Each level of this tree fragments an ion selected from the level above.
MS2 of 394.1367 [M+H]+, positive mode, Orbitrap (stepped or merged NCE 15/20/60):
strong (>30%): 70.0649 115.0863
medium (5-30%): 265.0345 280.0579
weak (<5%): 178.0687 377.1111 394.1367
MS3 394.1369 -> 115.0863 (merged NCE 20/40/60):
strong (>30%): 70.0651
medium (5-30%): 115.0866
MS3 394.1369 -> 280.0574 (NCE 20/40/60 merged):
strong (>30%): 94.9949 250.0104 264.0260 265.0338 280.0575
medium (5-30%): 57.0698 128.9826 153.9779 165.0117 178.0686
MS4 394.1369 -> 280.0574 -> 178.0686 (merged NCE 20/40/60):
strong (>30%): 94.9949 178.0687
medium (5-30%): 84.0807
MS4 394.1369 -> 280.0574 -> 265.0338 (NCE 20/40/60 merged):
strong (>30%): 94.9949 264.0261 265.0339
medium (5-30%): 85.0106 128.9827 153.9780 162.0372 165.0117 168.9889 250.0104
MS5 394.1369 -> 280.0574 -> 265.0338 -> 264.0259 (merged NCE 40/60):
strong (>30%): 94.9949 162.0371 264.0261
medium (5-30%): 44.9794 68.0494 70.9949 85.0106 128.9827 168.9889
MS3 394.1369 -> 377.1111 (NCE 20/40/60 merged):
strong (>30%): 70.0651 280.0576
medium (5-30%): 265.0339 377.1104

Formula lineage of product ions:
C17H24N5O2S2+ -(C12H13N3OS2)-> C5H11N2O+
C17H24N5O2S2+ -(C5H10N2O)-> C12H14N3OS2+ -(CH3)-> C11H11N3OS2+ -(H)-> C11H10N3OS2+
C17H24N5O2S2+ -(H3N)-> C17H21N4O2S2+
Q: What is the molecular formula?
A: C17H23N5O2S2
Q: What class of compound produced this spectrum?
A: Amino acids, peptides, and analogues
Q: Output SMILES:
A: Cc1nc(NC(=O)N2CCCC2C(N)=O)sc1-c1csc(C(C)(C)C)n1
Q: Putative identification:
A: A66
